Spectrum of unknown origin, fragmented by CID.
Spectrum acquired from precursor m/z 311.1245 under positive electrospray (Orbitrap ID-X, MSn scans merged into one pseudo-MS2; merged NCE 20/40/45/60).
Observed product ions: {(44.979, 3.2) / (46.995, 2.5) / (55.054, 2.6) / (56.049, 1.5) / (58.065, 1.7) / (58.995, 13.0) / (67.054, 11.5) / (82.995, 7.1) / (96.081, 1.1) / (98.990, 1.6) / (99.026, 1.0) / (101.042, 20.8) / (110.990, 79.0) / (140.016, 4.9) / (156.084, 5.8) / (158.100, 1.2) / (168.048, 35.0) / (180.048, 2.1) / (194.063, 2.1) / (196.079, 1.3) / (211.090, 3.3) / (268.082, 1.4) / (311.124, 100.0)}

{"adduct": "[M+H]+", "neutral_mass": "310.1174", "precursor_ion": "C15H23N2OS2+", "formula": "C15H22N2OS2", "rdbe": "6", "smiles": "C(=O)(c1cccs1)N1CCCN(C2CCSCC2)CC1"}
